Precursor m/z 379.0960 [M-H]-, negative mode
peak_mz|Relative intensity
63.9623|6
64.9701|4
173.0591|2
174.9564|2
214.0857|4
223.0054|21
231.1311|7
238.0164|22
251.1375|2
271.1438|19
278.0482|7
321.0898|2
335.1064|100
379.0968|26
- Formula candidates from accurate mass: C19H25O2PS2 (-0.2 ppm), C26H17FS (-0.6 ppm), C20H17ClN4O2 (-1.9 ppm), C13H13F5N6O2 (+3.3 ppm), C15H19F3N2O4S (+4.0 ppm); 81 CHNOPSFCl formulas within 5 ppm
- Formula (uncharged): C15H19F3N2O4S
- Assign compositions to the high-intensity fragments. 335.1064 C14H18F3N2O2S-; 238.0164 C8H7F3NO2S-; 223.0054 C8H6F3O2S-; 64.9701 HO2S-; 63.9623 O2S-
- List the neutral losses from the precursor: CO2 (carbon dioxide) to 335.1064
- Sum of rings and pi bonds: 6
- Structure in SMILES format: Cc1cc(C(F)(F)F)ccc1S(=O)(=O)NC1CCN(CC(=O)O)CC1
- Which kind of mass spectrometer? Orbitrap ID-X
- Which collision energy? NCE 30%
